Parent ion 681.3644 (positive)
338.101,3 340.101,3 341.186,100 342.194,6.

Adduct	[2M+H]+
Formula	C20H24N2O3
Instrument	Bruker timsTOF Pro 2
Collision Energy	20 eV
Ccs	259.9
